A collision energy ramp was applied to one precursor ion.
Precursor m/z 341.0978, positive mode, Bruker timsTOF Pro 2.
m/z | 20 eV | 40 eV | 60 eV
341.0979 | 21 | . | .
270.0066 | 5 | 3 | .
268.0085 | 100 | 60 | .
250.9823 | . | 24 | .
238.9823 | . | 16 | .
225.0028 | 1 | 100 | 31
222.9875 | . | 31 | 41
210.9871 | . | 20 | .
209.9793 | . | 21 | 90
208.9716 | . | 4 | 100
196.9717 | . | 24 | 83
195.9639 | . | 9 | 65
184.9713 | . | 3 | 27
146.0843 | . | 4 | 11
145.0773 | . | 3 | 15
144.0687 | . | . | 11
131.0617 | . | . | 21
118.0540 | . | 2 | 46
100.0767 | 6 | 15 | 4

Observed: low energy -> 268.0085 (C10H11BrN3O+) base peak; high energy -> 208.9716 (C8H6BrN2+) base peak.
{"adduct": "[M+H]+", "fragments": "268.0085 C10H11BrN3O+; 250.9823 C10H8BrN2O+; 238.9823 C9H8BrN2O+; 225.0028 C9H10BrN2+; 222.9875 C9H8BrN2+; 210.9871 C8H8BrN2+; 209.9793 C8H7BrN2+; 208.9716 C8H6BrN2+", "formula": "C14H21BrN4O", "smiles": "CCN(CC)C(=O)N1CCCC(c2ncc(Br)cn2)C1", "name": "3-(5-bromopyrimidin-2-yl)-N,N-diethylpiperidine-1-carboxamide"}
